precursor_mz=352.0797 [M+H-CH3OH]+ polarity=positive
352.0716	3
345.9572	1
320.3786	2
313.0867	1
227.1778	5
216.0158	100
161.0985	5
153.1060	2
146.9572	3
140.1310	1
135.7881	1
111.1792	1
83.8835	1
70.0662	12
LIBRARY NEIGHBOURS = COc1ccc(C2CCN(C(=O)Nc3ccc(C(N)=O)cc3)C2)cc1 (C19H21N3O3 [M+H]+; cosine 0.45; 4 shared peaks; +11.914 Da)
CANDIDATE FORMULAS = C12H20F2N5O3PS (-1.6 ppm), C16H21N3O4S2 (+3.4 ppm), C13H22F5NO2S2 (-6.7 ppm); 138 CHNOPSFCl formulas within 10 ppm
FORMULA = C16H21N3O4S2
PRECURSOR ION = C15H18N3O3S2+
GROUPS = methoxy, sulfonamide, pyrrolidine, thiophene
SMILES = COC1(c2noc(C3CCCN3S(=O)(=O)c3cccs3)n2)CCCC1
NAME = 3-(1-methoxycyclopentyl)-5-[1-(thiophene-2-sulfonyl)pyrrolidin-2-yl]-1,2,4-oxadiazole
INSTRUMENT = Bruker timsTOF Pro 2
COLLISION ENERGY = 20 eV
